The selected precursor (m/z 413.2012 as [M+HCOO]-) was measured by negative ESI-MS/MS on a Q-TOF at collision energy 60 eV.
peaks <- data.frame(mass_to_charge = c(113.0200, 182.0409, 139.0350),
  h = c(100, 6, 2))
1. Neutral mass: 368.2024
2. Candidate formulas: C18H26F2N4O2 (+1.7 ppm), C18H34F2OS2 (+2.9 ppm), C21H25FN4O (+4.8 ppm); 49 CHNOPSFCl formulas within 10 ppm
3. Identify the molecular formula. C18H26F2N4O2
4. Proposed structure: CC(NC(=O)NC1CCN(CC(=O)N(C)C)CC1)c1ccc(F)c(F)c1
